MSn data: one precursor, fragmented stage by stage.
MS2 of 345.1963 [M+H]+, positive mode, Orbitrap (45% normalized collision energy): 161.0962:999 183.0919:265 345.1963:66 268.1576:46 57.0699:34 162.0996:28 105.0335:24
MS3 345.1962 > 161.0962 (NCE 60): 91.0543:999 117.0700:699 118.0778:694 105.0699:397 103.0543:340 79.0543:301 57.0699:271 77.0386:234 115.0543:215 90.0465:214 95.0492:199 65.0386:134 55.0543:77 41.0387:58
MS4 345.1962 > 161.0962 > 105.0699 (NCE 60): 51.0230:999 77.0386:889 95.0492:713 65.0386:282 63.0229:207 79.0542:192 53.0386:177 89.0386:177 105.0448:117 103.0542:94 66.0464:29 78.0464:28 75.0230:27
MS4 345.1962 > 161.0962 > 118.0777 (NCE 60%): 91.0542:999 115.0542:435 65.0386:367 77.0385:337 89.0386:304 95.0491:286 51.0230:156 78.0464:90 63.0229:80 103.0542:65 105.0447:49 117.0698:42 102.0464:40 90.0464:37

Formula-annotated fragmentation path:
C23H25N2O+ -(C12H12N2)-> C11H13O+ -(C3H4O)-> C8H9+
C23H25N2O+ -(C12H12N2)-> C11H13O+ -(C2H3O)-> C9H10+
Question: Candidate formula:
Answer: C23H24N2O
Question: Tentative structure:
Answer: CC(C)(C)c1ccc(C(=O)Nc2ccc(Nc3ccccc3)cc2)cc1
